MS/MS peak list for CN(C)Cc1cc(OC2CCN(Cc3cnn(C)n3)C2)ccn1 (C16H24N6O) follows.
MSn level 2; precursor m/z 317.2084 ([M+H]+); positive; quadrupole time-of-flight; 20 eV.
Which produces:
INTERMEDIATE at m/z 96.0561 [C4H6N3+],153.1027 [C8H13N2O+],317.2085 [C16H25N6O+].
DOMINANT at m/z 165.1140 [C8H13N4+].
CCS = 180.1
